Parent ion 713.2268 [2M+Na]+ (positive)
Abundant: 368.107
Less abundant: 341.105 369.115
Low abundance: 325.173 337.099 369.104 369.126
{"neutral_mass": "345.1176", "formula": "C19H17F2NO3", "instrument": "Bruker timsTOF Pro 2", "collision_energy": "20/40/60 eV combined", "ccs": "248.9"}
